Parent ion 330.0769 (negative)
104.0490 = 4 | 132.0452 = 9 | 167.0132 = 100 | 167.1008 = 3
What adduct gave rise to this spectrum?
[M-H]-
Neutral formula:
C15H14ClN5O2
Formula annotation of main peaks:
167.0132 C6H4ClN4-, 132.0452 C8H6NO-, 104.0490 C7H6N-
Putative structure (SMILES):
c1(Cl)ccc2nc(NC(=O)NC(CO)c3ccccc3)nn2c1
What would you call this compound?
3-{6-chloro-[1,2,4]triazolo[1,5-a]pyridin-2-yl}-1-(2-hydroxy-1-phenylethyl)urea
Which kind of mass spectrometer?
Bruker timsTOF Pro 2
Energy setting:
40 eV
CCS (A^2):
181.2
